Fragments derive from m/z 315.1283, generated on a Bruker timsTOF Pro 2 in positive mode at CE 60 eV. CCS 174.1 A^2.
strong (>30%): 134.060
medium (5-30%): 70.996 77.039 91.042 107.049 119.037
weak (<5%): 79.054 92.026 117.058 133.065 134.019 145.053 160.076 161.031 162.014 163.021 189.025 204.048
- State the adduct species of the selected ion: [M+H]+
- Monoisotopic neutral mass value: 314.1201
- Precursor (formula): C16H19N4OS+
- Major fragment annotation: 204.048 C11H10NOS+; 107.049 C7H7O+; 77.039 C6H5+
- Assign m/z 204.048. C11H10NOS+
- Going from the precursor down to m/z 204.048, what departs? C5H9N3
- Motif-indicating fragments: 77.039 = phenyl
- Composition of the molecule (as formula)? C16H18N4OS
- What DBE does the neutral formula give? 10
- List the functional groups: methoxy, secondary amine, benzene ring, pyrazole, thiazole
- Output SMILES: COc1cccc(-c2nc(CNCCn3cccn3)cs2)c1
- Record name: {[2-(3-methoxyphenyl)-1,3-thiazol-4-yl]methyl}[2-(1H-pyrazol-1-yl)ethyl]amine
